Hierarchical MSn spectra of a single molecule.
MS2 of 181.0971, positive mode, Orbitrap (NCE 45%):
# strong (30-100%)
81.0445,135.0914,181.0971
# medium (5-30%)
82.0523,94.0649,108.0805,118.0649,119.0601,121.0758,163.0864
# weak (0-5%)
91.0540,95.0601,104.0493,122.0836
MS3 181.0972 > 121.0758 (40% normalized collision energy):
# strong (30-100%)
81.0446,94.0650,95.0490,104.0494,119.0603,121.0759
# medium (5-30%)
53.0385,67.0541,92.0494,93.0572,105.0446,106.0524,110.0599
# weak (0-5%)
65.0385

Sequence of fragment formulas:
C9H13N2O2+ -(C2H4O2)-> C7H9N2+
Which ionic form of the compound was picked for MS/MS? [M+H]+
Proposed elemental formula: C9H12N2O2
Compound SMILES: O=C(O)CC1CCn2cncc2C1
